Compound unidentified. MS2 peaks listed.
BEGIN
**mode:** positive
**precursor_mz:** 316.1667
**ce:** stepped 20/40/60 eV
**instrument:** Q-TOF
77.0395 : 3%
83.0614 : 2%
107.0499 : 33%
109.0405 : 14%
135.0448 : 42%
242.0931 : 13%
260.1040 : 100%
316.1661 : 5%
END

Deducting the [M+H]+ adduct from the precursor gives 316.1667 - 1.0073 = 315.1594 Da.
For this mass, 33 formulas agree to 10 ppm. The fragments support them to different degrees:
C10H21N9OS +1.4 ppm, 100%
C17H21N3O3 +3.6 ppm, 100%
C12H22ClN7O +6.3 ppm, 100%
Result: C17H21N3O3 (+3.6 ppm, RDBE 9). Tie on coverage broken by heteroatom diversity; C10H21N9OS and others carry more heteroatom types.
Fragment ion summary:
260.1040 C13H14N3O3+, loss of butene (C4H8)
242.0931 C13H12N3O2+, loss of C4H10O
135.0448 C8H7O2+, loss of C9H15N3O
109.0405 C5H5N2O+, loss of C12H17NO2
107.0499 C7H7O+, loss of C10H15N3O2
77.0395 C6H5+, loss of C11H17N3O3; phenyl
Suggested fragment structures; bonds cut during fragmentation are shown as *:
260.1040 *n1cc(C(=O)NCc2ccc(C(=O)O)cc2)c(C)n1
242.0931 *C(=O)c1ccc(CNC(=O)c2cn(*)nc2C)cc1
135.0448 *Cc1ccc(C(=O)O)cc1
109.0405 *C(=O)c1cn(*)nc1C
The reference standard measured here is 4-{[(1-tert-butyl-3-methyl-1H-pyrazol-4-yl)formamido]methyl}benzoic acid, C17H21N3O3, Cc1nn(C(C)(C)C)cc1C(=O)NCc1ccc(C(=O)O)cc1.
